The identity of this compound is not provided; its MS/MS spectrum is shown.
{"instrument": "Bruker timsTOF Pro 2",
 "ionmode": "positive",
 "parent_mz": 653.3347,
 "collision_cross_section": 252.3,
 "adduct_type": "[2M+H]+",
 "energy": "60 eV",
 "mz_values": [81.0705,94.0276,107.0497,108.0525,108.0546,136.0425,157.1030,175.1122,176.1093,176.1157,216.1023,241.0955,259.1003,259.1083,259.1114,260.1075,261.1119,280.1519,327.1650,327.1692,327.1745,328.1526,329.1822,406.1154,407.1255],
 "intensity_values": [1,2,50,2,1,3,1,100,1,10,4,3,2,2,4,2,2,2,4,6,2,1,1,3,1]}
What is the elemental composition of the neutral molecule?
C19H22N2O3
SMILES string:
Cc1cc(=O)c(C(=O)NCc2cccc(OC3CCCC3)c2)c[nH]1
Any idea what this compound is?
N-{[3-(cyclopentyloxy)phenyl]methyl}-6-methyl-4-oxo-1,4-dihydropyridine-3-carboxamide
